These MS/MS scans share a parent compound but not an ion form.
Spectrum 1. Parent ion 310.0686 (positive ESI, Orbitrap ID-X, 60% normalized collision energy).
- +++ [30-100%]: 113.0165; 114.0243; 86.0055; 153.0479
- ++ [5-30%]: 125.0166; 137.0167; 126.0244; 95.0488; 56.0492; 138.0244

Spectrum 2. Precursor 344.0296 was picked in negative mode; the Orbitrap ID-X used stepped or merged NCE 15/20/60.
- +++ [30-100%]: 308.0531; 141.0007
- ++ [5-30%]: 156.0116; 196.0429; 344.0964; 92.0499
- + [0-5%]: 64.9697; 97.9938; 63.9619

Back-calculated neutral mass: 309.0613 from 310.0686 as [M+H]+; 309.0602 from 344.0296 as [M+Cl]-.
FORMULA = C13H15N3O2S2
FRAGMENTS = from the [M+H]+ precursor, 153.0479 C7H9N2S+, 125.0166 C5H5N2S+, 114.0243 C4H6N2S+, 113.0165 C4H5N2S+, 86.0055 C3H4NS+
SMILES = N(C1CCN(c2nccs2)C1)S(=O)(=O)c1ccccc1
